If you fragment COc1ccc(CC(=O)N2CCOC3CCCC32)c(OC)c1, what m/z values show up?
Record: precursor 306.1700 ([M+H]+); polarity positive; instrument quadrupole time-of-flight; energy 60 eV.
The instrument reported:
MAJOR (above 30% of base peak)	77.039, 91.055, 121.066
MODERATE (5-30%)	78.047, 106.042, 151.076
MINOR (below 5%)	65.039, 128.108
CCS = 171.8
